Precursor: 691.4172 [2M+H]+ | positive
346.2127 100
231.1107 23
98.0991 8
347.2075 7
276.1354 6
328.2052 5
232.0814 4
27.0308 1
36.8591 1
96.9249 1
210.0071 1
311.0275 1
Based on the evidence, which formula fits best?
C19H27N3O3
Putative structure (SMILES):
CN(CC1CC(O)C1)C(=O)c1cccc2[nH]c(=O)n(CC(C)(C)C)c12
Instrument:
Bruker timsTOF Pro 2
Energy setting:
40 eV
CCS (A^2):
241.9
